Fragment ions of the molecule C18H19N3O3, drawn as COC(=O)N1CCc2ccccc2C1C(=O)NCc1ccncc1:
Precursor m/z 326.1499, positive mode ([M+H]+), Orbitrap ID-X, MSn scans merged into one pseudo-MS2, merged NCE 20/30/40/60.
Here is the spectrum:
42.034:14[C2H4N+] 89.038:6[C7H5+] 107.060:6[C6H7N2+] 108.068:5[C6H8N2+] 115.054:6[C9H7+] 117.070:6[C9H9+] 130.065:13[C9H8N+] 131.073:26[C9H9N+] 132.081:5[C9H10N+] 146.096:14[C10H12N+] 190.086:100[C11H12NO2+] 326.150:13[C18H20N3O3+]
